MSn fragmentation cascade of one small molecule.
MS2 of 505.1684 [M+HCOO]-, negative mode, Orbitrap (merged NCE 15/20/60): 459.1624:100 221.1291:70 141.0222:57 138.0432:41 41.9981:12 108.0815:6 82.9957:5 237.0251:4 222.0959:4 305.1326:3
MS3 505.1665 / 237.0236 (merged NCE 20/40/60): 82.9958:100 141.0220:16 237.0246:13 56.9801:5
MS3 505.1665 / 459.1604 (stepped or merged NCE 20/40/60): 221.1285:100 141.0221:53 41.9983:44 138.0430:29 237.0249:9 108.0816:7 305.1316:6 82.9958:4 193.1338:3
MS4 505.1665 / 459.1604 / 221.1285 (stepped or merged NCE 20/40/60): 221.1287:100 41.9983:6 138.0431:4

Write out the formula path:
C24H30ClN4O4S-, minus CH2O2 gives C23H28ClN4O2S-, minus C11H11ClN2S gives C12H17N2O2-
- Chemical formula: C23H29ClN4O2S
- Output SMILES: Cc1ncc(Cl)cc1NCc1ccc(C(=O)NC(CC2CCCC2)C(=O)NC2CC2)s1
